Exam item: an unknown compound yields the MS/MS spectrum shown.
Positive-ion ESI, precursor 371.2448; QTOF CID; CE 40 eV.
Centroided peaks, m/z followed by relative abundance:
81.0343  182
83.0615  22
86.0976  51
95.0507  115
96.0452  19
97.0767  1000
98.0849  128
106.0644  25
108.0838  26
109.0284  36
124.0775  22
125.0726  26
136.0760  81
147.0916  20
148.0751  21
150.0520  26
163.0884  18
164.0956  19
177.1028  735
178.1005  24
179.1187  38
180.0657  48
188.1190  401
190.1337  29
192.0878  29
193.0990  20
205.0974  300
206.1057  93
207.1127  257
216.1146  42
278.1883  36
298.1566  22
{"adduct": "[M+H]+", "formula": "C21H30N4O2", "smiles": "CCN(CC)Cc1ccc(C(=O)N2CCN(CCc3ccncc3)CC2)o1"}
